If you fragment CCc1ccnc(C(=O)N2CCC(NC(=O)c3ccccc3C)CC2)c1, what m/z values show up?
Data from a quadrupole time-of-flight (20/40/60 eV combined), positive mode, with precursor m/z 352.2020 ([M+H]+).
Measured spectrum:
large, 30-100%: 91.055	119.050	352.202
medium, 5-30%: 106.066	216.150	217.136
small, 0-5%: 77.039	79.055	84.081
CCS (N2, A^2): 188.0
